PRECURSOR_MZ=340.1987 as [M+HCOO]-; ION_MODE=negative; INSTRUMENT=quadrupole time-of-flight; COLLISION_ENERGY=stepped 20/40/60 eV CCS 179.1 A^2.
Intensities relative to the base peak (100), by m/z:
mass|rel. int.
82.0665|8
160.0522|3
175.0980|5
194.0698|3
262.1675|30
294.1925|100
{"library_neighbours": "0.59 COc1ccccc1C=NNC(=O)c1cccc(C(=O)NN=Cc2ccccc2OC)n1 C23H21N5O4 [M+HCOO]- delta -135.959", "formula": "C14H25N5O2", "precursor_ion": "C15H26N5O4-", "fragments": "294.1925 C14H24N5O2-; 262.1675 C13H20N5O-; 82.0665 C5H8N-", "smiles": "CCn1nnc(C)c1CN1CCCC1(COC)C(=O)NC"}
